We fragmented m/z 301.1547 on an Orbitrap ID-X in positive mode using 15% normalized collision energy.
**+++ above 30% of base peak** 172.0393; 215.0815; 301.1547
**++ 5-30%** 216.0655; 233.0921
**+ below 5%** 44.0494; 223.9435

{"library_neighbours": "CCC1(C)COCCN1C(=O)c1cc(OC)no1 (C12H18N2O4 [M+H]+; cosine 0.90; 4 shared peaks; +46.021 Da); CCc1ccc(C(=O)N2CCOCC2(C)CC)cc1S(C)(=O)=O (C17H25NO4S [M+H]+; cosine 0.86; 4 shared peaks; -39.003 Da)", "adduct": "[M+H]+", "neutral_mass": "300.1474", "candidate_formulas": "C17H20N2O3 (+0.1 ppm), C8H22FN6O3P (-0.3 ppm), C14H24ClF3O (+2.2 ppm), C10H26ClN4O2P (-2.6 ppm), C12H21ClN6O (+3.0 ppm); 15 CHNOPSFCl formulas within 5 ppm", "formula": "C17H20N2O3", "name": "3-ethyl-3-methyl-4-[4-(1,3-oxazol-5-yl)benzoyl]morpholine", "smiles": "o1cncc1-c1ccc(C(=O)N2CCOCC2(C)CC)cc1"}
